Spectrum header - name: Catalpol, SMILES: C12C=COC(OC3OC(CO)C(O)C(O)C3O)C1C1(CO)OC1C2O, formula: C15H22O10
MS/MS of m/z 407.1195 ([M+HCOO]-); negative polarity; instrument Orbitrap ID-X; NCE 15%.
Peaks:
[199.0606] 100 C9H11O5-;
[361.1133] 44 C15H21O10-;
[44.9977] 24 CHO2-;
[169.0501] 23 C8H9O4-;
[181.0503] 17 C9H9O4-;
[407.1194] 11;
[127.0397] 9 C6H7O3-;
[163.0397] 5 C9H7O3-
